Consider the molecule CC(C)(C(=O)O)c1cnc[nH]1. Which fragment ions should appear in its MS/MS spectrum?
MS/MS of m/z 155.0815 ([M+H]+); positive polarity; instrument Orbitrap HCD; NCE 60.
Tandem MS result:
41.0387  5 = C3H5+
42.0340  3
54.0339  3
55.0543  18 = C4H7+
65.0387  5
67.0417  27
68.0496  3
69.0448  32 = C3H5N2+
80.0496  9 = C5H6N+
81.0449  55 = C4H5N2+
82.0653  31
93.0450  3 = C5H5N2+
109.0764  100 = C6H9N2+
